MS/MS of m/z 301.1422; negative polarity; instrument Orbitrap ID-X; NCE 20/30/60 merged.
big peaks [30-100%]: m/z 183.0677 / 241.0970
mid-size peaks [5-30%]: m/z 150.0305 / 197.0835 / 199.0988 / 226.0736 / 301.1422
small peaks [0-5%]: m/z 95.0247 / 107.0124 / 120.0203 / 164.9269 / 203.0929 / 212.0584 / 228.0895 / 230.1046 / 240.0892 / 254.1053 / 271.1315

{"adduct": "[M-H]-", "formula": "C14H18N6O2", "smiles": "CCn1nccc1CN(CCO)c1ncnc2onc(C)c12"}
